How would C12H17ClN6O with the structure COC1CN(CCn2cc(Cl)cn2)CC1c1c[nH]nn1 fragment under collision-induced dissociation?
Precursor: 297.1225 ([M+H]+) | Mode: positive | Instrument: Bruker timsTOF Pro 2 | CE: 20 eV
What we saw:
108.069:15 112.076:13 135.093:13 167.118:11 195.125:62 211.075:17 297.123:100
CCS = 165.8
